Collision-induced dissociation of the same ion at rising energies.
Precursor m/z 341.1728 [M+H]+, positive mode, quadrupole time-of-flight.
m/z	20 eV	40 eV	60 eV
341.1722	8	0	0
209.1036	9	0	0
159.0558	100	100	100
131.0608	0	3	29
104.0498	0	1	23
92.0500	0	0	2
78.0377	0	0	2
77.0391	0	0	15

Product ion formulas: 159.0558 C9H7N2O+; 131.0608 C8H7N2+
Elemental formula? C17H20N6O2
Suggested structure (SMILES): c1(C2CN(C(=O)c3cnn4ccc(C)cc34)CC2OC)cn(C)nn1
